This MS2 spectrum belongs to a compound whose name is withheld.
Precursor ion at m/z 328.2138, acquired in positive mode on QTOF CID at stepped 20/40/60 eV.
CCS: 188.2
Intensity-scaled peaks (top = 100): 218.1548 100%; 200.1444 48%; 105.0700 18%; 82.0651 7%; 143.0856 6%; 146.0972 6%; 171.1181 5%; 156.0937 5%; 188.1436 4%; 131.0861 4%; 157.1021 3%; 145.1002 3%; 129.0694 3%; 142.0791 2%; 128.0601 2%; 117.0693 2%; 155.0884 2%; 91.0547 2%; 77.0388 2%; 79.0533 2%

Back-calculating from [M+H]+, 328.2138 - 1.0073 yields a neutral mass of 327.2065 Da.
Even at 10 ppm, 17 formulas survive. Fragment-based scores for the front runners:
C15H26FN5O2 -1.6 ppm, 74%
C18H25N5O +1.9 ppm, 98%
C16H30N3O2P -3.2 ppm, 70%
C11H30N5O4P +9.1 ppm, 72%
The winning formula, C18H25N5O, shows a +1.9 ppm deviation and RDBE 9.
Which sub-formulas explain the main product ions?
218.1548 C14H20NO+, loss of C4H6N4
200.1444 C14H18N+, loss of C4H8N4O
188.1436 C13H18N+, loss of C5H8N4O
171.1181 C13H15+, loss of C5H11N5O
156.0937 C12H12+, loss of C6H14N5O
146.0972 C10H12N+, loss of C8H14N4O
143.0856 C11H11+, loss of C7H15N5O
105.0700 C8H9+, loss of C10H17N5O
82.0651 C5H8N+, loss of C13H18N4O
Fragment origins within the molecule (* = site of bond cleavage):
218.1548 *CN1CCC(O)(Cc2cccc(C)c2)CC1
200.1444 *CN1CCC(*)(Cc2cccc(C)c2)CC1
188.1436 *N1CCC(*)(Cc2cccc(C)c2)CC1
105.0700 *Cc1cccc(C)c1
Output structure Cc1cccc(CC2(O)CCN(Cc3nnnn3C3CC3)CC2)c1, formula C18H25N5O.
